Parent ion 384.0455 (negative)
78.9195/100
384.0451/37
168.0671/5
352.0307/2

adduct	[M-H]-
formula	C16H20BrNO5
fragments	168.0671 C8H10NO3-, 78.9195 Br-
diagnostic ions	78.9195 = bromide
smiles	OC(=O)C1CCC(NC(=O)c2cc(OC)c(Br)c(OC)c2)CC1
instrument	Bruker timsTOF Pro 2
collision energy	40 eV
ccs	184.6
